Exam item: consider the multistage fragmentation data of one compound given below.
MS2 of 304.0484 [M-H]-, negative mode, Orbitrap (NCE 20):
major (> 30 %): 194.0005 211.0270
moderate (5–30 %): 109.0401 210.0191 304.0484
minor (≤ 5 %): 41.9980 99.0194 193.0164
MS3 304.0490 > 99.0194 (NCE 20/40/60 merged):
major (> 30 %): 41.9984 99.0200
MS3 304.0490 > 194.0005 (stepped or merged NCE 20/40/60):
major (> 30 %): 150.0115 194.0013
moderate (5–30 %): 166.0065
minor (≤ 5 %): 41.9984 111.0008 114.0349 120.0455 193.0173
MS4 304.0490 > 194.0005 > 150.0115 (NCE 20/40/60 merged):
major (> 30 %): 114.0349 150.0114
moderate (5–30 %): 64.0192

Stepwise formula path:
C14H11ClN3O3- -(C11H8ClNO)-> C3H3N2O2-
C14H11ClN3O3- -(C5H6N2O)-> C9H5ClNO2- -(CO2)-> C8H5ClN-
formula	C14H12ClN3O3
smiles	O=C(CNC(=O)c1ccc(Cl)cc1)NN=Cc1ccoc1
